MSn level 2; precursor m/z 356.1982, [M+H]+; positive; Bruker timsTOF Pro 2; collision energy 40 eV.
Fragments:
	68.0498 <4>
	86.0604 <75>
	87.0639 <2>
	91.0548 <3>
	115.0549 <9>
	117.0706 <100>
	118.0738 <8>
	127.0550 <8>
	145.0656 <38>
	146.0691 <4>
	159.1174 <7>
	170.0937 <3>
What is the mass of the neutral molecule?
355.1896
Which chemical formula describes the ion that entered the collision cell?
C20H26N3O3+
Main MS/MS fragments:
145.0656 C10H9O+, 117.0706 C9H9+, 86.0604 C4H8NO+
Suggest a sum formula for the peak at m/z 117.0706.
C9H9+
Neutral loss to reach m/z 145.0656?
C10H17N3O2
Which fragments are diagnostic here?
91.0548 = benzyl/tropylium
Molecular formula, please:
C20H25N3O3
RDB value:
10
Substructures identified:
amide; alcohol; benzene ring; pyrrolidine
Annotation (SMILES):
Cc1noc(C2CC(O)CN2C(=O)CC=Cc2ccc(C(C)C)cc2)n1
Compound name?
1-[(2R,4S)-4-hydroxy-2-(3-methyl-1,2,4-oxadiazol-5-yl)pyrrolidin-1-yl]-4-[4-(propan-2-yl)phenyl]but-3-en-1-one
